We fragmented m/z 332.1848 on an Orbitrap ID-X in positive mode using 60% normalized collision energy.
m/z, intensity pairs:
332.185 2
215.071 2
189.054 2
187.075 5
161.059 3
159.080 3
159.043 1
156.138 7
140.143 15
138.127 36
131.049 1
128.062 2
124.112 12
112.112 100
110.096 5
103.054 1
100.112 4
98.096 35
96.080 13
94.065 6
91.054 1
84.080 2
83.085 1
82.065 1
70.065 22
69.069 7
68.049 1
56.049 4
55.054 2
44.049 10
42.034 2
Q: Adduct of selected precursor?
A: [M+H]+
Q: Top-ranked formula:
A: C19H25NO4
Q: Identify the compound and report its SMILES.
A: Cc1cc(=O)oc2cc(OCC(O)CN3CCC(C)CC3)ccc12
Q: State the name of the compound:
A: 7-[2-hydroxy-3-(4-methyl-1-piperidinyl)propoxy]-4-methyl-2H-chromen-2-one
